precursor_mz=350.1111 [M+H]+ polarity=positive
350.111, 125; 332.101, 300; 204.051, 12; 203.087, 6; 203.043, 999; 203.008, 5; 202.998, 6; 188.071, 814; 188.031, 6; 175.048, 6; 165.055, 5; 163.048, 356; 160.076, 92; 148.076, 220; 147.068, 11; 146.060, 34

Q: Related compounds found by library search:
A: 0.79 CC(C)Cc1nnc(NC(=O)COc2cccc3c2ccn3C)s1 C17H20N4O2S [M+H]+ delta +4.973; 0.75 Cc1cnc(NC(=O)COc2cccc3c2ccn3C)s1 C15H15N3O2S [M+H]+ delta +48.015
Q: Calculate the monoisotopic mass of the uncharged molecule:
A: 349.1038
Q: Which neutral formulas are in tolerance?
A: C17H14F3N3O2 (0.0 ppm), C13H20ClN3O6 (-0.7 ppm), C13H26Cl2FNO2S (-2.0 ppm), C12H17F6N3S (-2.6 ppm), C11H20Cl2F3N5 (-2.8 ppm); 45 CHNOPSFCl formulas within 5 ppm
Q: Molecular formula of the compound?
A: C17H14F3N3O2
Q: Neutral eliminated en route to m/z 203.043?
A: C9H9NO
Q: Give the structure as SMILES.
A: c1cc2c(OCC(=O)Nc3ccc(C(F)(F)F)cn3)cccc2n1C
Q: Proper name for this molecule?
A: EiM08-38356
Q: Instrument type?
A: Orbitrap ID-X
Q: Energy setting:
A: NCE 20
